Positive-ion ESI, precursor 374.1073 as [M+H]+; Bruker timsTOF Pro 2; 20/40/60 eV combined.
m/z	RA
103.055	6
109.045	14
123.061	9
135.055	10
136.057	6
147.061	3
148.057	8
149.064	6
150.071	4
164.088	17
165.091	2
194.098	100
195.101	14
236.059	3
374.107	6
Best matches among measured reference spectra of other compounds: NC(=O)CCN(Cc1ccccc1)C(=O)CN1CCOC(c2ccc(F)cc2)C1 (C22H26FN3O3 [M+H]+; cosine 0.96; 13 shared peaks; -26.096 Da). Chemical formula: C19H17ClFN3O2. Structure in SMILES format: Fc1ccc(C2CN(Cc3nc(-c4cccc(Cl)c4)no3)CCO2)cc1.
